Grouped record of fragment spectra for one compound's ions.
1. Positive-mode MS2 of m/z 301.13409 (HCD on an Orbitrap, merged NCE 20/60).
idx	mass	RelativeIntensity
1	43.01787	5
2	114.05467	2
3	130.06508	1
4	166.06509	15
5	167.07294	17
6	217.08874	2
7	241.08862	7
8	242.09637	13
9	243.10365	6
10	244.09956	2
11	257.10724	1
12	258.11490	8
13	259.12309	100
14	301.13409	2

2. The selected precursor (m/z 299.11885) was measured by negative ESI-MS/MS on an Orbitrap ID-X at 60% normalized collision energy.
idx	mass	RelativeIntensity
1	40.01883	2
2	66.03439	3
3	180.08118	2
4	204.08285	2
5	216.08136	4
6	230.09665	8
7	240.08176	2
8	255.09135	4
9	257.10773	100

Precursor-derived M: 300.1268 from 301.13409 as [M+H]+; 300.1261 from 299.11885 as [M-H]-.
1. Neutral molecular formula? C20H16N2O
2. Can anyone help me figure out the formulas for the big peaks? from the [M-H]- precursor, 257.10773 C18H13N2-; 255.09135 C18H11N2-
3. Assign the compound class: Organoheterocyclic compounds > Indoles and derivatives > Carbazoles
4. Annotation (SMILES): CC(=O)Nc1ccccc1-c1cccc2c1[nH]c1ccccc12
5. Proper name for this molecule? GeA-69
